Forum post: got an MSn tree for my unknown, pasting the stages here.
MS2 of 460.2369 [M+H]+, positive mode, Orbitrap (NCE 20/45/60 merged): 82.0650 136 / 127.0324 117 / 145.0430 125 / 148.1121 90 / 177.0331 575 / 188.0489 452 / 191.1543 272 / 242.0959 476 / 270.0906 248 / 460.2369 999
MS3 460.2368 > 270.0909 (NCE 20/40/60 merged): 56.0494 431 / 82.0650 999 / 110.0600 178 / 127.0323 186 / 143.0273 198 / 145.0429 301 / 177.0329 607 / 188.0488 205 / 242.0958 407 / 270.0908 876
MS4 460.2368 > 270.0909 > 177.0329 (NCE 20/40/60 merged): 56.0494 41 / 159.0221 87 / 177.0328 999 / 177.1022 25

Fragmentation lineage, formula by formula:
C23H34N5O3S+ -(C12H18N2)-> C11H16N3O3S+
{"formula": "C23H33N5O3S", "name": "1-(2,5-DIMETHYLPHENYL)-4-{1-[(1-ETHYL-1H-IMIDAZOL-4-YL)SULFONYL]PIPERIDINE-4-CARBONYL}PIPERAZINE", "smiles": "CCn1cnc(S(=O)(=O)N2CCC(C(=O)N3CCN(c4cc(C)ccc4C)CC3)CC2)c1"}
